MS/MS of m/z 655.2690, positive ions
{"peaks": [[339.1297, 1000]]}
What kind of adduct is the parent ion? [2M+Na]+. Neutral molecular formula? C15H19F3N2O2. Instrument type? Bruker timsTOF Pro 2. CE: 40 eV. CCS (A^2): 230.9.
